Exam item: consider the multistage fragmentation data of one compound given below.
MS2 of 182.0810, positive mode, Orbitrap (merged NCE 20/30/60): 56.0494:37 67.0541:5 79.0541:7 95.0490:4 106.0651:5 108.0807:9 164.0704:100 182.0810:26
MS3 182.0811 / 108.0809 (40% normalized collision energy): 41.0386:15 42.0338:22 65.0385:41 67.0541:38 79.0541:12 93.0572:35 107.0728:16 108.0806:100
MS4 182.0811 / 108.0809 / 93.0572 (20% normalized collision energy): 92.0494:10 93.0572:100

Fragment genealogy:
C9H12NO3+, minus C2H2O3 gives C7H10N+, minus CH3 gives C6H7N+
ADDUCT	[M+H]+
FORMULA	C9H11NO3
SMILES	c1(=O)c(C(=O)O)c(C)cc(C)n1C
